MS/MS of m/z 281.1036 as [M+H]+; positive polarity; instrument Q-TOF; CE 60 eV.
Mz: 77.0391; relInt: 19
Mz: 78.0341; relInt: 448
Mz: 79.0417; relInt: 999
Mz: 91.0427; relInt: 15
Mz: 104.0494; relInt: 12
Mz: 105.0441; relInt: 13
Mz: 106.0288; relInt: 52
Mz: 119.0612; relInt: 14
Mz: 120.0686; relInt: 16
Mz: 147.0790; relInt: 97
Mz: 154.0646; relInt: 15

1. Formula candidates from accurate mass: C7H14ClFN8O (0.0 ppm), C15H12N4O2 (+1.1 ppm), C10H12F4N4O (+5.7 ppm), C8H9FN10O (+6.6 ppm), C13H11F3N4 (+9.8 ppm); 30 CHNOPSFCl formulas within 10 ppm
2. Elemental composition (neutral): C15H12N4O2
3. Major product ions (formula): 106.0288 C6H4NO+, 79.0417 C5H5N+, 78.0341 C5H4N+
4. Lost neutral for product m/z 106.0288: C9H9N3O
5. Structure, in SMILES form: Cn1cnc(-c2cccc(OC(=O)c3ccncc3)c2)n1
